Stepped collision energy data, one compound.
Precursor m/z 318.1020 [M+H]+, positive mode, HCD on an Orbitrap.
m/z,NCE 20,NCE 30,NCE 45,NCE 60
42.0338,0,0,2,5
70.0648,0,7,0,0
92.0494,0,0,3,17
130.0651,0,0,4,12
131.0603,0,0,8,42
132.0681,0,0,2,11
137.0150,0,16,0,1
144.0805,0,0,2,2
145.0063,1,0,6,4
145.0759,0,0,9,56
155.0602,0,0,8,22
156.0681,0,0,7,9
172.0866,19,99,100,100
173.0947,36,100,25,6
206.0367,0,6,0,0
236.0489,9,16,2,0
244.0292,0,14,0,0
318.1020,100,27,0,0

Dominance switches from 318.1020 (C14H16N5O2S+) to 172.0866 (C10H10N3+) across the collision energy range.
Q: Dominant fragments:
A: 236.0489 C10H10N3O2S+, 173.0947 C10H11N3+, 172.0866 C10H10N3+, 155.0602 C10H7N2+, 145.0759 C9H9N2+
Q: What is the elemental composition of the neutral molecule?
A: C14H15N5O2S
Q: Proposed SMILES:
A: Cc1cc(NS(=O)(=O)c2cnn(C)c2)n(-c2ccccc2)n1
